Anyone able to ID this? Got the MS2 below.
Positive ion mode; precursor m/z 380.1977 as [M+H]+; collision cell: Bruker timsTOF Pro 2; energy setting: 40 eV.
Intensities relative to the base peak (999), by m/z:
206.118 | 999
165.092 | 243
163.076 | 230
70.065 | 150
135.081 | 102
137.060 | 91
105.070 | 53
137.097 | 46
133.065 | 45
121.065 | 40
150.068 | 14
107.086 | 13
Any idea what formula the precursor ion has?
C22H26N3O3+
Assign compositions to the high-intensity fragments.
206.118 C12H16NO2+, 165.092 C10H13O2+, 163.076 C10H11O2+, 137.097 C9H13O+, 137.060 C8H9O2+, 135.081 C9H11O+, 105.070 C8H9+, 70.065 C4H8N+
Predicted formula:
C22H25N3O3
Detected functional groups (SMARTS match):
methoxy; tertiary amine; benzene ring
Compound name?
4-{1-[5-(3,4-dimethylphenyl)-1,3,4-oxadiazol-2-yl]ethyl}-8-methoxy-2,3,4,5-tetrahydro-1,4-benzoxazepine
Can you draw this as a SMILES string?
COc1ccc2c(c1)OCCN(C(C)c1nnc(-c3ccc(C)c(C)c3)o1)C2
